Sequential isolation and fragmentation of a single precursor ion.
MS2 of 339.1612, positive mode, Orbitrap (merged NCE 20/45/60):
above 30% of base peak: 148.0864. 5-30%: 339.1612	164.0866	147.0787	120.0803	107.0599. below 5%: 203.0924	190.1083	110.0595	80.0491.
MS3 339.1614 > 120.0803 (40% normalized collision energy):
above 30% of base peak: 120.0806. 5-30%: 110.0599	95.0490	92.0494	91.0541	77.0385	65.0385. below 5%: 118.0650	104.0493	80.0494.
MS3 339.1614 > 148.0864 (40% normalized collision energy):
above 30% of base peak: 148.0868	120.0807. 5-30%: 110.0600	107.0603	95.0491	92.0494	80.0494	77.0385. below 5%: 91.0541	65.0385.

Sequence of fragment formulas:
C19H20FN4O+ -(C11H10FNO)-> C8H10N3+
1. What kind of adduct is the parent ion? [M+H]+
2. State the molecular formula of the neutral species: C19H19FN4O
3. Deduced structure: Cc1cc(C(=O)N2CCc3cc(F)cc(C)c3C2)c2c(C)[nH]nc2n1
